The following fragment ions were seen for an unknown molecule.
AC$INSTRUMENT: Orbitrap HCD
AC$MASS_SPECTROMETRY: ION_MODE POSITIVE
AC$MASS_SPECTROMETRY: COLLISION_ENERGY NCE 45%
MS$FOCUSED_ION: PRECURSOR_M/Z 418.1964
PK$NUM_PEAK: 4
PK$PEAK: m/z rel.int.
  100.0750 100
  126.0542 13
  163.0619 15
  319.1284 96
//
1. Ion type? [M+H]+
2. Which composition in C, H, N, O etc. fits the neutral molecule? C21H27N3O6
3. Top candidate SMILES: C(=O)(Cn1cc(OC)c(=O)cc1CN1CCOCC1)Nc1ccc(OC)c(OC)c1
